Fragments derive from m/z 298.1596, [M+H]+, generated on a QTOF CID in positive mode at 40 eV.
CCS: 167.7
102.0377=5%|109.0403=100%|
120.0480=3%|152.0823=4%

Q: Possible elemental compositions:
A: C13H28ClNO2S (-2.0 ppm), C14H20F5N (+2.5 ppm), C11H22ClF2N5 (-2.9 ppm), C14H23N3O2S (+4.1 ppm), C16H24ClNO2 (+9.3 ppm); 23 CHNOPSFCl formulas within 10 ppm
Q: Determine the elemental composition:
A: C14H23N3O2S
Q: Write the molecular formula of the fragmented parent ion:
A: C14H24N3O2S+
Q: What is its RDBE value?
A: 5
Q: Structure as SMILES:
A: CCC(CC)n1nc(C)cc1C(=O)N1CC[S+]([O-])CC1
Q: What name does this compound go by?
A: 4-[3-methyl-1-(pentan-3-yl)-1H-pyrazole-5-carbonyl]-1lambda4-thiomorpholin-1-one
